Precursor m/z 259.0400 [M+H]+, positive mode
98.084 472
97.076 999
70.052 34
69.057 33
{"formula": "C11H12Cl2N2O", "precursor_ion": "C11H13Cl2N2O+", "rdbe": "6", "smiles": "Clc1cccc(Cl)c1OC(C)C1=NCCN1", "name": "Lofexidine", "instrument": "Orbitrap ID-X", "collision_energy": "NCE 60%"}
